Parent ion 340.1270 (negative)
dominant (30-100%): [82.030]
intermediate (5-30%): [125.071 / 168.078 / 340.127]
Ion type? [M-H]-. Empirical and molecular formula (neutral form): C16H18F3N3O2. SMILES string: FC(F)(F)C(Cc1ccccc1)NC(=O)N(C)Cc1cc(C)on1. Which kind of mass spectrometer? Bruker timsTOF Pro 2. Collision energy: 20/40/60 eV combined. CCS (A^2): 174.0.
